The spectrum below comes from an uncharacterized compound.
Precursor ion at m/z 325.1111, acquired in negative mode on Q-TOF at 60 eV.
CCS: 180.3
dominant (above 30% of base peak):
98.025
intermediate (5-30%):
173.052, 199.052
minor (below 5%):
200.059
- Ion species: [M-H]-
- Neutral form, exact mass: 326.1179
- Which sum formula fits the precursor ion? C17H14FN4O2-
- Can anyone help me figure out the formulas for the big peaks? 173.052 C10H6FN2-; 98.025 C4H4NO2-
- Peak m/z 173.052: C10H6FN2-
- Which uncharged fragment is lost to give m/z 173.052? C7H8N2O2
- Anyone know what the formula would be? C17H15FN4O2
- Unsaturation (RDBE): 12
- Groups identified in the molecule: imide; nitrile; benzene ring; pyridine; aryl fluoride
- What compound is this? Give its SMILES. Cc1cc(F)cc2c(NCCN3C(=O)CCC3=O)c(C#N)cnc12
- Substance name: 4-{[2-(2,5-dioxopyrrolidin-1-yl)ethyl]amino}-6-fluoro-8-methylquinoline-3-carbonitrile
